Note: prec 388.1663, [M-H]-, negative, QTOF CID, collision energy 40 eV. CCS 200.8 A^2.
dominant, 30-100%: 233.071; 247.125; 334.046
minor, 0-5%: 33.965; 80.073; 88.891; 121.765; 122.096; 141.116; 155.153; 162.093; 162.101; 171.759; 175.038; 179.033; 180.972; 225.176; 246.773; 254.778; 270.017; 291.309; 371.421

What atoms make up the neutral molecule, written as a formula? C23H23N3O3. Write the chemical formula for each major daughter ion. 247.125 C17H15N2-, 233.071 C15H9N2O-, 162.101 C9H12N3-, 141.116 C8H15NO-. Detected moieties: amide; lactam; benzene ring. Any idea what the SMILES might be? C=C(C)CNC(=O)C12CCC(=O)N1c1ccccc1C(=O)N2Cc1ccccc1.
